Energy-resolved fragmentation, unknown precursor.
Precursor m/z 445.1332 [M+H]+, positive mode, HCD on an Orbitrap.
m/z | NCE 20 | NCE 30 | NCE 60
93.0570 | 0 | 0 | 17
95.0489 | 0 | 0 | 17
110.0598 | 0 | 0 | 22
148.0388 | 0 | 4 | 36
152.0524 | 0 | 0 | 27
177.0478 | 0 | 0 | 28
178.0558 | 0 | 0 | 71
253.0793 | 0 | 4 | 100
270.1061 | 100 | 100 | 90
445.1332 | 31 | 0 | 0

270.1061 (C15H16N3S+) rules the low-energy spectrum, and 253.0793 (C15H13N2S+) rules the high-energy one.
Assign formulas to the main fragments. 270.1061 C15H16N3S+, 253.0793 C15H13N2S+, 178.0558 C9H10N2S+, 177.0478 C9H9N2S+, 148.0388 C8H6NO2+, 93.0570 C6H7N+
What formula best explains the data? C24H20N4O3S
Best-matching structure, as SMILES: Cc1ccc2sc(N(Cc3ccccn3)C(=O)Cn3c(=O)oc4ccccc43)nc2c1C
